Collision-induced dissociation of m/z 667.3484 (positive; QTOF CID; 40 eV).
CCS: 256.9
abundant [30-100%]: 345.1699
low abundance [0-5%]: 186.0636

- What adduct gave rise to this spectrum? [2M+Na]+
- Assigned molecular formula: C19H22N4O
- Output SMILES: O=C(NC1CCCc2cn[nH]c21)N1CCC=C(c2ccccc2)C1
